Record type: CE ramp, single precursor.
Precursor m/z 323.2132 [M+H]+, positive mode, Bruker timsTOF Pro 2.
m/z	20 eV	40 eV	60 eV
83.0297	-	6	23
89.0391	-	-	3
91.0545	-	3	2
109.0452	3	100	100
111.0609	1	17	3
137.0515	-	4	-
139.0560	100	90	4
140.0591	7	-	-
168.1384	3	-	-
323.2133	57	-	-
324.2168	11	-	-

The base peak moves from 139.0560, C8H8FO+, at the lowest energy to 109.0452, C7H6F+, at the highest.
FRAGMENTS	139.0560 C8H8FO+, 111.0609 C7H8F+, 109.0452 C7H6F+, 83.0297 C5H4F+
FORMULA	C18H27FN2O2
SMILES	COc1ccc(F)cc1CNC1CCN(C(=O)C(C)(C)C)CC1
